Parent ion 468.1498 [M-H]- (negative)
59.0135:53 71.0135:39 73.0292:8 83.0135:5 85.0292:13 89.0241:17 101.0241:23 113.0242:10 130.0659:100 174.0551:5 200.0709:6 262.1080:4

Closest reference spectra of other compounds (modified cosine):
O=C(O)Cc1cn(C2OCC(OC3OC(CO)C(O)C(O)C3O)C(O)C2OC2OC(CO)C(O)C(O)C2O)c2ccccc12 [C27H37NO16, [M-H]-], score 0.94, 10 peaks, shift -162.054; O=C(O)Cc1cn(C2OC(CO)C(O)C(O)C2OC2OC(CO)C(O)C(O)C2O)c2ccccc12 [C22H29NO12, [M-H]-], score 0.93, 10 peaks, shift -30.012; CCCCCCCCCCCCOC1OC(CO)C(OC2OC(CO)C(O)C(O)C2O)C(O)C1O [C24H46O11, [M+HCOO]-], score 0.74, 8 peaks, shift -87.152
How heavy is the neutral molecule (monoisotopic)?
469.1584
What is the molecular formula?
C21H27NO11
The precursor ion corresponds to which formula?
C21H26NO11-
Fragment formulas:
130.0659 C9H8N-; 71.0135 C3H3O2-; 59.0135 C2H3O2-
Any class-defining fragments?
113.0242 = hexuronic-acid or hexose ring fragment; 59.0135 = acetate or sugar cross-ring ion
Unsaturation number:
9
2D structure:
O=C(O)Cc1cn(C2OCC(O)C(O)C2OC2OC(CO)C(O)C(O)C2O)c2ccccc12
Instrument:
Orbitrap ID-X
CE:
45% (normalized)
